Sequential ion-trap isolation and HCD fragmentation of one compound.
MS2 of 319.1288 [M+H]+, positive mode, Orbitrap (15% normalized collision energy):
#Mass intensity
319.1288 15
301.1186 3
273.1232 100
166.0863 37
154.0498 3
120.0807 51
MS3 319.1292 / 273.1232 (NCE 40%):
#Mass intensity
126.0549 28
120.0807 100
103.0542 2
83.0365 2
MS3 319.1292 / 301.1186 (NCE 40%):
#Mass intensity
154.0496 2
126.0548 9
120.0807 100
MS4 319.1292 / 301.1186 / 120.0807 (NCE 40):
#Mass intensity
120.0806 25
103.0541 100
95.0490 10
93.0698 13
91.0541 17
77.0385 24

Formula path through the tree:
C16H19N2O5+, minus CH2O2 gives C15H17N2O3+
C16H19N2O5+, minus H2O gives C16H17N2O4+, minus C8H7NO4 gives C8H10N+
So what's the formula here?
C16H18N2O5
Elucidated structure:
COc1cc(CCC(=O)NC(Cc2ccccc2)C(=O)O)on1
